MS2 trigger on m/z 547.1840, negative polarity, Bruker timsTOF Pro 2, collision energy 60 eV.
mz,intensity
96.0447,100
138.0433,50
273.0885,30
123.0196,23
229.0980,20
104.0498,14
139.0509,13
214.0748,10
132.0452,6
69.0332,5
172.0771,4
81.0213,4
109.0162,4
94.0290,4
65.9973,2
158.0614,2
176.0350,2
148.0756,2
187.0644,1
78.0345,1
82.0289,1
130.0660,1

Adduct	[2M-H]-
Formula	C14H14N2O4
Fragments	273.0885 C14H13N2O4-, 229.0980 C13H13N2O2-, 214.0748 C12H10N2O2-, 139.0509 C6H7N2O2-, 138.0433 C6H6N2O2-, 123.0196 C5H3N2O2-, 104.0498 C7H6N-, 96.0447 C5H6NO-
Smiles	O=C(O)c1cccc(CNC(=O)c2c(C)noc2C)c1
